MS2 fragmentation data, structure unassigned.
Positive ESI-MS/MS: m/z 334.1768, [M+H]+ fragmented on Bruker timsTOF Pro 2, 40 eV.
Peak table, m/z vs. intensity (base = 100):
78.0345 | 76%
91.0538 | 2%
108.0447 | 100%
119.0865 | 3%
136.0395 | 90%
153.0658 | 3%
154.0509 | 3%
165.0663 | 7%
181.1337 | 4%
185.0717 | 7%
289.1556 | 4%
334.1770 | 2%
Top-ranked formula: C17H23N3O4. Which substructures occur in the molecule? amide; methoxy; pyridine; piperidine. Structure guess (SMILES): C1(C2CCC(C(N)=O)O2)CCN(C(=O)c2ncccc2OC)CC1.
